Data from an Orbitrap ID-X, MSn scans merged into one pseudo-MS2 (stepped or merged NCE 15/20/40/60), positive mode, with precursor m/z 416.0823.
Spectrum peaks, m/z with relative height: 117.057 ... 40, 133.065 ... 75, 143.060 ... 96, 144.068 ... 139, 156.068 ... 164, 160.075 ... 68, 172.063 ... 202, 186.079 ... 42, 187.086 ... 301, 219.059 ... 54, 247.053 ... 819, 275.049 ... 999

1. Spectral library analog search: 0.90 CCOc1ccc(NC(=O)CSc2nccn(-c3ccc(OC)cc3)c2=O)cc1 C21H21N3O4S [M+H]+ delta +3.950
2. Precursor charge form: [M+H]+
3. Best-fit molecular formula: C20H18ClN3O3S
4. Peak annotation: 275.049 C13H11N2O3S+; 247.053 C12H11N2O2S+; 144.068 C9H8N2+
5. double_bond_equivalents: 13
6. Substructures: amide, methoxy, thioether, benzene ring, aryl chloride
7. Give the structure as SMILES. COc1ccc(-n2ccnc(SCC(=O)NCc3ccccc3Cl)c2=O)cc1
